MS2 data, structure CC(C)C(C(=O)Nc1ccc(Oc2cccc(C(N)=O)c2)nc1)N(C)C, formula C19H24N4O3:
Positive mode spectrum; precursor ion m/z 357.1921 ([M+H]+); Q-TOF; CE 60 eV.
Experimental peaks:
{100.113, 100%} (C6H14N+)
{85.090, 30%} (C5H11N+)
{84.082, 12%} (C5H10N+)
{211.051, 4%} (C12H7N2O2+)
{70.066, 4%} (C4H8N+)
{185.072, 3%} (C11H9N2O+)
